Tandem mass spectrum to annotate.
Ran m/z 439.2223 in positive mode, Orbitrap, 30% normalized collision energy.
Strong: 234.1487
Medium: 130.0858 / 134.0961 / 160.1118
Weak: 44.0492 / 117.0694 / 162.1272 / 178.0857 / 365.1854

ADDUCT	[M+H]+
FORMULA	C25H30N2O5
NAME	quinapril
SMILES	CCOC(=O)C(CCc1ccccc1)NC(C)C(=O)N1Cc2ccccc2CC1C(=O)O
